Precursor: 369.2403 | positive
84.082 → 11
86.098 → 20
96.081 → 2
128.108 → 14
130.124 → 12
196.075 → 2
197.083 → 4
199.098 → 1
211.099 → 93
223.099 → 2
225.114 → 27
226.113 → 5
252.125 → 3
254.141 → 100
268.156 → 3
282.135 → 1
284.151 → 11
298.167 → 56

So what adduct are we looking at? [M+H]+
What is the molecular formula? C20H28N6O
Major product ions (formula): 298.167 C16H20N5O+, 254.141 C14H16N5+, 225.114 C13H13N4+, 211.099 C12H11N4+, 86.098 C5H12N+
What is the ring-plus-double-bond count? 10
Which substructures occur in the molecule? alcohol, tertiary amine, piperidine, pyrimidine
Can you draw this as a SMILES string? CN(CC(O)CN1CCC(c2nccc(-c3cncnc3)n2)CC1)C1CC1
MS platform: Bruker timsTOF Pro 2
Energy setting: 40 eV
Collision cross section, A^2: 194.2
